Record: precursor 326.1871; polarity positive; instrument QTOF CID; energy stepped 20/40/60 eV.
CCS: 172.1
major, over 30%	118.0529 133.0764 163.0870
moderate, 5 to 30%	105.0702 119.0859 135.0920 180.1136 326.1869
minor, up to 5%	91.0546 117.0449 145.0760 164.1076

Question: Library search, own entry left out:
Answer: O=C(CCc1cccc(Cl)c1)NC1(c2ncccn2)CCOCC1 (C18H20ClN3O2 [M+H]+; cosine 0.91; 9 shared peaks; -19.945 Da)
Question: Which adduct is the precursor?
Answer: [M+H]+
Question: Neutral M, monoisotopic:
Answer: 325.1790
Question: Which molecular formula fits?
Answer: C19H23N3O2
Question: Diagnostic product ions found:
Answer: 91.0546 = benzyl/tropylium
Question: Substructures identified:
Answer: amide; benzene ring; pyrimidine
Question: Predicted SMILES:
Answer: Cc1ccccc1CCC(=O)NC1(c2ncccn2)CCOCC1
Question: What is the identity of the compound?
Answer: 3-(2-methylphenyl)-N-[4-(pyrimidin-2-yl)oxan-4-yl]propanamide
